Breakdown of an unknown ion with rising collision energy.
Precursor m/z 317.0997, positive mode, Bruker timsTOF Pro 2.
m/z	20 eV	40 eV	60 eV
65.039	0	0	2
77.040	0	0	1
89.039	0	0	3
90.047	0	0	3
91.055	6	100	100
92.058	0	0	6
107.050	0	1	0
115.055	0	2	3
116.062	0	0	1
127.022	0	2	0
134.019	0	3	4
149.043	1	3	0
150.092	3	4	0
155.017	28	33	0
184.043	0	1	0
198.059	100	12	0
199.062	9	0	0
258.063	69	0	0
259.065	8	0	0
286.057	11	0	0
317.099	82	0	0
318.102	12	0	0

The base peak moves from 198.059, C9H12NO2S+, at the lowest energy to 91.055, C7H7+, at the highest.
ADDUCT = [M+H]+
FRAGMENTS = 286.057 C12H16NO3S2+, 258.063 C11H16NO2S2+, 198.059 C9H12NO2S+, 155.017 C7H7O2S+, 91.055 C7H7+
FORMULA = C13H20N2O3S2
SMILES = CNC(=O)C(C)SCc1cccc(S(=O)(=O)N(C)C)c1
